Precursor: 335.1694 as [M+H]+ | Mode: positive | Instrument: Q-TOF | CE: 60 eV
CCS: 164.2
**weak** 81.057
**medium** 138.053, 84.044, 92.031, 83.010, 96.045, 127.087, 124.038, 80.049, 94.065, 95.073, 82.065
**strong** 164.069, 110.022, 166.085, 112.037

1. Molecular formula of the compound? C14H21F3N4O2
2. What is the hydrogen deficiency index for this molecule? 5
3. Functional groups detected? tertiary amine; urea; pyrrolidine; trifluoromethyl
4. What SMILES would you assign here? c1c(CN(C)C(=O)NCC2CCN(CC(F)(F)F)C2)noc1C
